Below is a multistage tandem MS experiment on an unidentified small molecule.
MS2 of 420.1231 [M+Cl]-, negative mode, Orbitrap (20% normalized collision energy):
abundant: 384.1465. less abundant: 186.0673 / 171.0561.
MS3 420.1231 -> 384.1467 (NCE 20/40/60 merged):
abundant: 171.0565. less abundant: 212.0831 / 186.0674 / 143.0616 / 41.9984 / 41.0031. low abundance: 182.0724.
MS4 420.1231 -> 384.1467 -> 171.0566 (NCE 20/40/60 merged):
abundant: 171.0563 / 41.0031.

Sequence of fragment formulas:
C22H19ClN5O2- -(ClH)-> C22H18N5O2- -(C12H11N3O)-> C10H7N2O-
1. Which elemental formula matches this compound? C22H19N5O2
2. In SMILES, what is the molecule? O=C(NCCn1nc(-c2ccccc2)ccc1=O)c1cc(-c2ccccc2)n[nH]1
